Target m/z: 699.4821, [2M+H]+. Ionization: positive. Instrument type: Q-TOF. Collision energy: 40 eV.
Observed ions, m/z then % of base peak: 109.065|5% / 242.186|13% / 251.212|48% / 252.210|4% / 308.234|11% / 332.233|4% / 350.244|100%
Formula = C19H31N3O3
Fragments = 350.244 C19H32N3O3+, 332.233 C19H30N3O2+, 308.234 C17H30N3O2+, 251.212 C15H27N2O+, 242.186 C12H24N3O2+, 109.065 C7H9O+
Smiles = N(CC(=O)NCC1CCC(CNC(=O)C2CC23CCC3)CC1)C(C)=O
